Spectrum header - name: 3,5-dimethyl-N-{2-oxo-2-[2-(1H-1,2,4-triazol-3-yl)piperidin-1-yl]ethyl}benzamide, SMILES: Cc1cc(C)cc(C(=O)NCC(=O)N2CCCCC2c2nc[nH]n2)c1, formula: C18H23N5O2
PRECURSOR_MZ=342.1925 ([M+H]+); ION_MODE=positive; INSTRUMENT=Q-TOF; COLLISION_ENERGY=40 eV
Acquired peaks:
133.065; 100% "C9H9O+" | 84.081; 50% "C5H10N+" | 153.114; 45% "C7H13N4+" | 105.070; 22% "C8H9+" | 70.040; 7% "C2H4N3+" | 136.088; 3% "C7H10N3+" | 193.109; 2% "C9H13N4O+" | 79.055; 2%
